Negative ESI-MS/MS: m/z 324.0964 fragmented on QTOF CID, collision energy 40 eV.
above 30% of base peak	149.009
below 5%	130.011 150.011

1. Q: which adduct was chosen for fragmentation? [M-H]-
2. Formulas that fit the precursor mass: C15H14F3N3O2 (-0.4 ppm), C9H16FN5O7 (+0.9 ppm), C11H24N3O2PS2 (-3.3 ppm), C18H16FN3S (-3.8 ppm), C11H20ClF4NO3 (-9.6 ppm); 58 CHNOPSFCl formulas within 10 ppm
3. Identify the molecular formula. C15H14F3N3O2
4. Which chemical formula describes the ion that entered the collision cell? C15H13F3N3O2-
5. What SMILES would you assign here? CCc1ccccc1NC(=O)Cn1nc(C(F)(F)F)ccc1=O
